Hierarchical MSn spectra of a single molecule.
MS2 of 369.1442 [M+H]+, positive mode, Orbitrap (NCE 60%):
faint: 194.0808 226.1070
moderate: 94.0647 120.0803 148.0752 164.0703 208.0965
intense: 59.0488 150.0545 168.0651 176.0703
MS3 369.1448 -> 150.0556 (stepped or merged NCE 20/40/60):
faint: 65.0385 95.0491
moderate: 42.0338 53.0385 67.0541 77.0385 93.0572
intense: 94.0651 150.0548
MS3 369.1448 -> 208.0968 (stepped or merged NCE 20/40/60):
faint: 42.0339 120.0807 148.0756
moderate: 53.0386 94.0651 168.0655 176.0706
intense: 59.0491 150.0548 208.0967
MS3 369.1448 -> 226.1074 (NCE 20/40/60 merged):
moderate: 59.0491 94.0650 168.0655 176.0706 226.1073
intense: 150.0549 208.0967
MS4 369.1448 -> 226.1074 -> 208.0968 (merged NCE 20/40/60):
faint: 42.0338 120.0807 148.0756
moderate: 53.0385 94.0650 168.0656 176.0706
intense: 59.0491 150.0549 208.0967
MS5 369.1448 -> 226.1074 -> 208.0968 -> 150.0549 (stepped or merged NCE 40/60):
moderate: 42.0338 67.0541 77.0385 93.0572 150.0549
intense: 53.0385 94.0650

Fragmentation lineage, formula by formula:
C20H21N2O5+ -(C12H13NO3)-> C8H8NO2+
C20H21N2O5+ -(C9H7NO2)-> C11H14NO3+
MolecularFormula:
C20H20N2O5
Suggested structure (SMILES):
COCCn1c(C)cc(C)c(C(=O)Nc2ccc3occc(=O)c3c2)c1=O
